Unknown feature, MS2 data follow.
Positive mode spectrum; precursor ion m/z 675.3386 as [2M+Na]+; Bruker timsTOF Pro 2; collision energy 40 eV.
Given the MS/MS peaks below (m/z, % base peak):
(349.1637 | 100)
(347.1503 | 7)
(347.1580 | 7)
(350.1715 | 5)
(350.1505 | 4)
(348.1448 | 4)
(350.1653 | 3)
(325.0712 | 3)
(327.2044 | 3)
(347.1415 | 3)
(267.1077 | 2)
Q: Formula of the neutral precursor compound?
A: C18H22N4O2
Q: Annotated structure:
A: Cn1c(CNC(=O)C2OCCc3ccccc32)nnc1C1CCC1
Q: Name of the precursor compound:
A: N-[(5-cyclobutyl-4-methyl-4H-1,2,4-triazol-3-yl)methyl]-3,4-dihydro-1H-2-benzopyran-1-carboxamide
